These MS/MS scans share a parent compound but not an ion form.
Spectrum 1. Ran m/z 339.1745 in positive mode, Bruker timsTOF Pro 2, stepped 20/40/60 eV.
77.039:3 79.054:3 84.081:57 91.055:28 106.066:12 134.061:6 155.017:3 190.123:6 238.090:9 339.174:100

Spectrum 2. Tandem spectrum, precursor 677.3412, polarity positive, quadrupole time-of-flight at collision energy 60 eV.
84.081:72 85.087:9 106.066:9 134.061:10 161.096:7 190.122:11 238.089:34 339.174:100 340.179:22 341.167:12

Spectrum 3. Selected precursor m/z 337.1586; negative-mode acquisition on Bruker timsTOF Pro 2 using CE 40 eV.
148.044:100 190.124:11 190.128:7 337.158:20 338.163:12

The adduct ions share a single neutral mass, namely 338.1672 from 339.1745 as [M+H]+; 338.1670 from 677.3412 as [2M+H]+; 338.1659 from 337.1586 as [M-H]-.
FORMULA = C17H26N2O3S
FRAGMENTS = from the [M+H]+ precursor, 238.090 C12H16NO2S+, 190.123 C12H16NO+, 106.066 C7H8N+, 91.055 C7H7+, 84.081 C5H10N+
SMILES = N1(S(=O)(=O)c2cccc(CNC(=O)CC(C)C)c2)CCCCC1
